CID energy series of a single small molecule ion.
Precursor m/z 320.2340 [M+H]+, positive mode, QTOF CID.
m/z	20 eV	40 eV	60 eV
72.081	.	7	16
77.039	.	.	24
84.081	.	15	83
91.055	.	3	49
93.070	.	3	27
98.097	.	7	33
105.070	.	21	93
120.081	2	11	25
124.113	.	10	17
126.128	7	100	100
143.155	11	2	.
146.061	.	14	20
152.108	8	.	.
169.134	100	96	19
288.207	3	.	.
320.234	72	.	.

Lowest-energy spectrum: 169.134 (C9H17N2O+) on top. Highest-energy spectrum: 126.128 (C8H16N+) on top.
Formula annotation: C18H29N3O2. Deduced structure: C(NC(=O)NC1CCN(CCC)CC1)c1ccccc1COC.
